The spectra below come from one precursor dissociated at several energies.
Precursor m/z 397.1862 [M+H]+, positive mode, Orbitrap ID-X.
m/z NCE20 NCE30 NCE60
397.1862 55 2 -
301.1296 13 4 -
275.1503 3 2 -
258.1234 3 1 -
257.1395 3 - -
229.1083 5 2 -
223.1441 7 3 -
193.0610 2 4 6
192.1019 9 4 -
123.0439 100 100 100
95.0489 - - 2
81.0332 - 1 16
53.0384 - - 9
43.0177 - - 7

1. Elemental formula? C21H24N4O4
2. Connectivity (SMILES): Cc1ccc(-c2cc(C(=O)N(C)C3CCN(C(=O)c4cc(C)oc4C)C3)[nH]n2)o1
